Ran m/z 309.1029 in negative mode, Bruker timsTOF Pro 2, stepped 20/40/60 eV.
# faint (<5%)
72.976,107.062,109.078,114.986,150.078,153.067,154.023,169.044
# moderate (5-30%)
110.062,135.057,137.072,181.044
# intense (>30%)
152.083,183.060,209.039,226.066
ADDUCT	[M-H]-
FORMULA	C13H18N4O3S
SMILES	C=CCNC(=O)NC(=O)CSc1nc(O)cc(CCC)n1
